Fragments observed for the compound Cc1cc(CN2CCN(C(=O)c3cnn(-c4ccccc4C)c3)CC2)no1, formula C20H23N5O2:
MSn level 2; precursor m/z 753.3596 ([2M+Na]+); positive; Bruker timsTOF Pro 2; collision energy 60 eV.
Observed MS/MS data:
INTENSE: m/z 185.072 [C11H9N2O+] / 283.156 [C16H19N4O+]
MODERATE: m/z 157.074 [C8H10N2Na+] / 284.152
Ion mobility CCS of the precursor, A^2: 274.8
